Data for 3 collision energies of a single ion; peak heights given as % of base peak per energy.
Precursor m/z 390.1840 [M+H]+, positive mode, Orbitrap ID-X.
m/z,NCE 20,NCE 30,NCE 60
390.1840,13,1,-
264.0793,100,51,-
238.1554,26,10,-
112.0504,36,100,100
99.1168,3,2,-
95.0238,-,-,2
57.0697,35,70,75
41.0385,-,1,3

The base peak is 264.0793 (C9H12F2N3O4+) when the collision energy is low and 112.0504 (C4H6N3O+) when it is high.
Can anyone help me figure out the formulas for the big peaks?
264.0793 C9H12F2N3O4+, 238.1554 C12H20N3O2+, 112.0504 C4H6N3O+, 57.0697 C4H9+
Determine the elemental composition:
C17H25F2N3O5
Best-matching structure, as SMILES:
CCCC(CCC)C(=O)Nc1ccn(C2OC(CO)C(O)C2(F)F)c(=O)n1
